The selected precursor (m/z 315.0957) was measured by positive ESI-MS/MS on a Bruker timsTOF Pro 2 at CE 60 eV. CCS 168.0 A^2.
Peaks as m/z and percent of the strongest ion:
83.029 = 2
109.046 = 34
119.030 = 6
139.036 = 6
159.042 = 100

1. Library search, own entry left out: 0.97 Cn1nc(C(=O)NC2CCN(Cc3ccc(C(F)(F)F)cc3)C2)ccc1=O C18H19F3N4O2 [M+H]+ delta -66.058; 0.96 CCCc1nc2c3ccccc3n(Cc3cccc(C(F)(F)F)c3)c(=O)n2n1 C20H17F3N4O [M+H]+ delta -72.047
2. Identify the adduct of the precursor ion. [M+H]+
3. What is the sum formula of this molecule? C14H13F3N2O3
4. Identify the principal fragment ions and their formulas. 159.042 C8H6F3+
5. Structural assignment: CN(Cc1cccc(C(F)(F)F)c1)Cc1nc(C(=O)O)co1
